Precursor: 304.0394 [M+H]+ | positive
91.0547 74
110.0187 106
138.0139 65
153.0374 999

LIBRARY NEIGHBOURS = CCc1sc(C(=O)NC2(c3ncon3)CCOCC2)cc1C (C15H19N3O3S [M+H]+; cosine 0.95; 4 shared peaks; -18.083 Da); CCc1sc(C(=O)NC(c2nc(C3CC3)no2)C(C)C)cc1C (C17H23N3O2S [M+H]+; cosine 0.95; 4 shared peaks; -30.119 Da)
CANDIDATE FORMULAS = C13H9N3O4S (+2.5 ppm), C11H11F2N3OS2 (+3.2 ppm), C9H15ClFNO5S (-7.3 ppm); 59 CHNOPSFCl formulas within 10 ppm
FORMULA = C11H11F2N3OS2
FRAGMENTS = 153.0374 C8H9OS+
GROUPS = amide; thiophene
SMILES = CCc1sc(C(=O)Nc2nnc(C(F)F)s2)cc1C
NAME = N-[5-(difluoromethyl)-1,3,4-thiadiazol-2-yl]-5-ethyl-4-methylthiophene-2-carboxamide
INSTRUMENT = Bruker timsTOF Pro 2
COLLISION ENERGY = 20/40/60 eV combined
CCS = 241.2
